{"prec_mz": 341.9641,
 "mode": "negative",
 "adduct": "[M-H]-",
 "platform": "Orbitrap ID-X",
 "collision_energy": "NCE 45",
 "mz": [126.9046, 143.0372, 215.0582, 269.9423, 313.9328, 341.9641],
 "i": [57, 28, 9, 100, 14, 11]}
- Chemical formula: C12H10INO3
- Which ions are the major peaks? 313.9328 C10H5INO3-, 269.9423 C9H5INO-, 215.0582 C12H9NO3-, 143.0372 C9H5NO-, 126.9046 I-
- Losses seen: C2H4 (ethylene) to 313.9328, I (an iodine radical) to 215.0582
- Top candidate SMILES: c1ccc(I)c2[nH]cc(C(=O)OCC)c(=O)c12
